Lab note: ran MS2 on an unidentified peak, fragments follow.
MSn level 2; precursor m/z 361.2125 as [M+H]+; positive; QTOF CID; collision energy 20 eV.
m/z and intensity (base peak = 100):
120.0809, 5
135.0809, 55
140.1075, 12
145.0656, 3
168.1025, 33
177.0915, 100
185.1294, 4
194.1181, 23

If [M+H]+ is correct, the neutral compound is 361.2125 - 1.0073 = 360.2052 Da.
40 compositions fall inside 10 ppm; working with C20H28N2O4 (+0.9 ppm; RDBE 8).
Fragment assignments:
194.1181 C11H16NO2+, loss of C9H13NO2
185.1294 C9H17N2O2+, loss of C11H12O2
177.0915 C11H13O2+, loss of C9H16N2O2
168.1025 C9H14NO2+, loss of C11H15NO2
145.0656 C10H9O+, loss of C10H20N2O3
140.1075 C8H14NO+, loss of C12H15NO3
135.0809 C9H11O+, loss of C11H18N2O3
120.0809 C8H10N+, loss of C12H19NO4
Assign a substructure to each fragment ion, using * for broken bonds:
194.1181 *NC(CC(=O)OC)c1ccc(C)cc1
185.1294 *NC(=O)C(C)NC(=O)C1CCCC1
177.0915 *C(CC(=O)OC)c1ccc(C)cc1
168.1025 *C(=O)C(C)NC(=O)C1CCCC1
The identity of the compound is COC(=O)CC(NC(=O)C(C)NC(=O)C1CCCC1)c1ccc(C)cc1, formula C20H28N2O4.
